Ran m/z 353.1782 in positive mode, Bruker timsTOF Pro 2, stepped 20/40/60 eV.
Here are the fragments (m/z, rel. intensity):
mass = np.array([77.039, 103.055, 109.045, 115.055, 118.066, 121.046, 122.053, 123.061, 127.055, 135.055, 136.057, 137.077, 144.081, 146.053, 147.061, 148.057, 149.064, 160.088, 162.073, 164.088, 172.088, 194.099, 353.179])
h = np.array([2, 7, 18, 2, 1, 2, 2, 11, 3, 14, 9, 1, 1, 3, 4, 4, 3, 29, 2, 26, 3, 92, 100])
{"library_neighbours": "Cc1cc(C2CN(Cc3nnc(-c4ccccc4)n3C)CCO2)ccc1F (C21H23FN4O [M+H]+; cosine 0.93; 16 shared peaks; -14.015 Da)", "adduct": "[M+H]+", "candidate_formulas": "C20H21FN4O (+2.8 ppm), C13H29N4O3PS (+3.2 ppm), C17H27F3O2S (+7.2 ppm), C9H23F3N6O5 (+7.7 ppm), C11H25ClN8O3 (-8.2 ppm); 50 CHNOPSFCl formulas within 10 ppm", "formula": "C20H21FN4O", "fragments": "194.099 C11H13FNO+; 164.088 C10H11FN+; 136.057 C8H7FN+; 123.061 C8H8F+; 109.045 C7H6F+", "smiles": "C1(c2ccc(F)cc2)CN(Cc2nnc(-c3ccccc3)n2C)CCO1", "name": "2-(4-fluorophenyl)-4-[(4-methyl-5-phenyl-4H-1,2,4-triazol-3-yl)methyl]morpholine"}
